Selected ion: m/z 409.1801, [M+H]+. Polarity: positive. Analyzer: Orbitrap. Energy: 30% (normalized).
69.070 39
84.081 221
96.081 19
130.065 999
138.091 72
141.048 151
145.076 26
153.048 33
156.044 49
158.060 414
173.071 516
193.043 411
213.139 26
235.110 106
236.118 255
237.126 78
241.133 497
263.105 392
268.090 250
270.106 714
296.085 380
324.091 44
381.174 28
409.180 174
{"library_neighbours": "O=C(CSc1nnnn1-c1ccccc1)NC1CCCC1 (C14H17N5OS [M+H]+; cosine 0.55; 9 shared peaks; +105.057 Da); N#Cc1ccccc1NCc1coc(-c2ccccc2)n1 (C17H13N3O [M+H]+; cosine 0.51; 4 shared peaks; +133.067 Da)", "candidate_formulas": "C17H29FN2O6S (-0.5 ppm), C21H24N6OS (-1.0 ppm), C17H30Cl2F4N2 (+1.5 ppm), C17H26F6O4 (-1.7 ppm), C13H31ClF2N6S2 (+4.9 ppm); 70 CHNOPSFCl formulas within 5 ppm", "formula": "C21H24N6OS", "fragments": "324.091 C16H14N5OS+; 153.048 C7H9N2S+; 141.048 C6H9N2S+; 84.081 C5H10N+; 69.070 C5H9+", "smiles": "C1CCC(NC(=O)c2nnn(-c3ccccc3)c2CSc2nc(C)cc(C)n2)C1"}
